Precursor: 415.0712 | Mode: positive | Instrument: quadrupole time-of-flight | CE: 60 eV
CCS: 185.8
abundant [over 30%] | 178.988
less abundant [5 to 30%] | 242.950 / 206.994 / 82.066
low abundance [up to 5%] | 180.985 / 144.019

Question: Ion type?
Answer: [M+H]+
Question: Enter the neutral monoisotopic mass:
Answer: 414.0628
Question: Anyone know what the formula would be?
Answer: C15H18ClF3N2O4S
Question: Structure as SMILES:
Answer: C1CN(S(=O)(=O)c2ccc(Cl)c(C(F)(F)F)c2)CCC1C(=O)NOCC
